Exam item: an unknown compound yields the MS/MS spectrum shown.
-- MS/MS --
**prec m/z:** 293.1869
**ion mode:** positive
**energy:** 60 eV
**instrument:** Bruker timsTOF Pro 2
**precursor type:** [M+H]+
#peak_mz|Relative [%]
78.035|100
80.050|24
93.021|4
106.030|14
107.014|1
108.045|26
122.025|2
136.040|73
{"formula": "C16H24N2O3", "smiles": "CCCOC1CCCN(C(=O)c2cccnc2OC)CC1"}
